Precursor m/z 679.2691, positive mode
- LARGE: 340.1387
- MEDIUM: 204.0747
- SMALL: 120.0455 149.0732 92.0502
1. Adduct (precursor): [2M+H]+
2. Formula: C15H16F3N5O
3. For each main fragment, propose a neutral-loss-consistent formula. 204.0747 C8H9F3N3+
4. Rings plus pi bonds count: 9
5. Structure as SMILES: Cc1cccc(C(=O)NCc2nnc3n2CCC(C(F)(F)F)C3)n1
6. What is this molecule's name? 6-methyl-N-{[7-(trifluoromethyl)-5H,6H,7H,8H-[1,2,4]triazolo[4,3-a]pyridin-3-yl]methyl}pyridine-2-carboxamide
7. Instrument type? Bruker timsTOF Pro 2
8. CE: 20/40/60 eV combined
9. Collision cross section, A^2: 248.2
